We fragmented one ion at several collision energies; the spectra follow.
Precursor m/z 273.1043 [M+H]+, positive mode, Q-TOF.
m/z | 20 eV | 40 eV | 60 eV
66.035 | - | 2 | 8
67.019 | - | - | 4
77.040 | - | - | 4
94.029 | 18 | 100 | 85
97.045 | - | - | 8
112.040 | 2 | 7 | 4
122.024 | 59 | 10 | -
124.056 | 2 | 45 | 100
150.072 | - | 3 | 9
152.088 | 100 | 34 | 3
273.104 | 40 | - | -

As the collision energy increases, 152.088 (C9H11FN+) gives way to 124.056 (C7H7FN+) as the dominant ion.
Q: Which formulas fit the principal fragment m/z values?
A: 152.088 C9H11FN+; 124.056 C7H7FN+; 122.024 C6H4NO2+
Q: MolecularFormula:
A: C15H13FN2O2
Q: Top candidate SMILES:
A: O=C(c1ncccc1O)N1CCCc2cc(F)ccc21
